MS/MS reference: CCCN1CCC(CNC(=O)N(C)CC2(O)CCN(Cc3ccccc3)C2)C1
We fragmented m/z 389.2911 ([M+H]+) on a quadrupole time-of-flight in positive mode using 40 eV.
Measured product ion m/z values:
# INTENSE (above 30% of base peak)
169.135 [C9H17N2O+]
# MODERATE (5-30%)
160.113 [C11H14N+]; 221.166 [C13H21N2O+]
# FAINT (below 5%)
91.055 [C7H7+]; 124.113 [C8H14N+]; 126.129 [C8H16N+]; 127.087 [C6H11N2O+]
